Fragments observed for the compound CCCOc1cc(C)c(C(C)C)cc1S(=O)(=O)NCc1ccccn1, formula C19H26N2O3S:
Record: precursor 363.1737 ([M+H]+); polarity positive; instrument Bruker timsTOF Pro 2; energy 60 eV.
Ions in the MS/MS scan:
(182.0404,42),
(134.0735,28),
(133.0656,27),
(121.0656,44),
(120.0940,36),
(105.0708,89),
(92.0502,100),
(91.0548,42)
Collision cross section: 193.5
